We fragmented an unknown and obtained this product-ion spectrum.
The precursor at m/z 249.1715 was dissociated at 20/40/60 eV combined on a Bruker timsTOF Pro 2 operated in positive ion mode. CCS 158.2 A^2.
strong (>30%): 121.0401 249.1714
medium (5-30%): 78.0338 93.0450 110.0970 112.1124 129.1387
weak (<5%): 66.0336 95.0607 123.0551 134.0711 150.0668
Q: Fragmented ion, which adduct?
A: [M+H]+
Q: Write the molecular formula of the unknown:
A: C13H20N4O
Q: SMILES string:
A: CN1CCCC(CNC(=O)c2cnccc2N)C1
